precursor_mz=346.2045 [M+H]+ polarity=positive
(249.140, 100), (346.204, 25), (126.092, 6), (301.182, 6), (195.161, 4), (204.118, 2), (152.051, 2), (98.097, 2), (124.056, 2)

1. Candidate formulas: C20H28ClN3 (+0.1 ppm), C18H24FN5O (+2.1 ppm), C10H28FN7O3S (+4.0 ppm), C14H30ClF2N3O2 (-6.5 ppm), C12H29ClFN5O3 (+8.5 ppm); 27 CHNOPSFCl formulas within 10 ppm
2. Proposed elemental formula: C18H24FN5O
3. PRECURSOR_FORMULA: C18H25FN5O+
4. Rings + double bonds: 9
5. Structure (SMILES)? Cc1nc(C)n(CC2CCCCN2C(C(N)=O)c2ccc(F)cc2)n1
6. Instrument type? Bruker timsTOF Pro 2
7. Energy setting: 20 eV
8. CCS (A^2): 178.7
